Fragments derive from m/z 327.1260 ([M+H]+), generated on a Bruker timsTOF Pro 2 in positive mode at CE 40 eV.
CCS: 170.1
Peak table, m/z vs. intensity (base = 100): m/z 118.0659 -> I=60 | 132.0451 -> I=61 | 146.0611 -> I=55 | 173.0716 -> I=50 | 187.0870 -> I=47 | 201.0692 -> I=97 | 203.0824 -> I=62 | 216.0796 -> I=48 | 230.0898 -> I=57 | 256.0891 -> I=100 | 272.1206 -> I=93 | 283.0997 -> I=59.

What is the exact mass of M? 326.1179
m/z 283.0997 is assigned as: C15H12FN4O+
Single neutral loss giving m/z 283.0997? C2H4O
Neutral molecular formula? C17H15FN4O2
Substructure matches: amide, pyridine, aryl fluoride
Predicted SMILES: c1ccc(F)c(N(C)C(=O)c2cc(C3CC3)nc3onc(C)c23)n1
